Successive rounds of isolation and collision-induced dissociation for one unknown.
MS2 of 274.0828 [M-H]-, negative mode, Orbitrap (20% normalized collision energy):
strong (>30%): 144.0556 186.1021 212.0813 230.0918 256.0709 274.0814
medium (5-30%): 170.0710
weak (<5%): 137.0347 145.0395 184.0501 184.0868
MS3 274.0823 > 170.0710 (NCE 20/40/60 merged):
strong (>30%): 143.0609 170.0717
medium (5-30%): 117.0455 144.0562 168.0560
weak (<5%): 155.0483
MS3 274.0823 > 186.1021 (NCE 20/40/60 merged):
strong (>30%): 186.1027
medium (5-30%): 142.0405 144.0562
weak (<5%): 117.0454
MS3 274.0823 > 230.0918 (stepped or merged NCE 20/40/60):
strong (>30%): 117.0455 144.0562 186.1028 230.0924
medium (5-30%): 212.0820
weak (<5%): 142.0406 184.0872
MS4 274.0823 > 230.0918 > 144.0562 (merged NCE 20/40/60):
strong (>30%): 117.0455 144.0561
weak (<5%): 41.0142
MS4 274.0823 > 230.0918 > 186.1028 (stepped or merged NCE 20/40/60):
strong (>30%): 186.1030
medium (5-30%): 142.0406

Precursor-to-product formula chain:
C13H12N3O4- -(CO2)-> C12H12N3O2- -(C4H6O2)-> C8H6N3-
C13H12N3O4- -(CO2)-> C12H12N3O2- -(CO2)-> C11H12N3-
FORMULA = C13H13N3O4
SMILES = C(CC(Nc1ncnc2ccccc12)C(=O)O)C(=O)O
